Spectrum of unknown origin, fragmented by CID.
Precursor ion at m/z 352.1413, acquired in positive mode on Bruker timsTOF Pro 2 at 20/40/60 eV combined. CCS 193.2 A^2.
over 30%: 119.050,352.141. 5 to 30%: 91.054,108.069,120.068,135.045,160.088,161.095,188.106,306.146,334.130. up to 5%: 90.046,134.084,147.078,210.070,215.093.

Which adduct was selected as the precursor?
[M+H]+
Q: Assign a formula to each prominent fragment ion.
160.088 C9H10N3+; 119.050 C8H7O+; 91.054 C7H7+
Precursor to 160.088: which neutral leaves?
C9H8N2O3
Molecular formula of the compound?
C18H17N5O3
Compound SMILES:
Cc1cc(C)n(-c2ccc(NC(=O)c3ccc(C)c([N+](=O)[O-])c3)cn2)n1
Name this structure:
N-[6-(3,5-dimethyl-1H-pyrazol-1-yl)pyridin-3-yl]-4-methyl-3-nitrobenzamide
